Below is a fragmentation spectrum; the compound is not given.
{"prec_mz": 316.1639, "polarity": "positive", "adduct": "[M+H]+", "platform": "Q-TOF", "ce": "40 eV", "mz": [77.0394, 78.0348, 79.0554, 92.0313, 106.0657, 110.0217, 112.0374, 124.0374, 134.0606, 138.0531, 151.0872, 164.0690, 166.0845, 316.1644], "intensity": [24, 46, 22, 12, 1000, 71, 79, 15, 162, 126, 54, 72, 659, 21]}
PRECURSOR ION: C15H21F3N3O+
FRAGMENTS: 166.0845 C7H11F3N+, 164.0690 C7H9F3N+, 138.0531 C5H7F3N+, 134.0606 C8H8NO+, 112.0374 C3H5F3N+
FORMULA: C15H20F3N3O
GROUPS: amide; tertiary amine; pyridine; piperidine; trifluoromethyl
SMILES: CC(C(=O)NC1CCN(CC(F)(F)F)CC1)c1cccnc1
NAME: 2-(pyridin-3-yl)-N-[1-(2,2,2-trifluoroethyl)piperidin-4-yl]propanamide
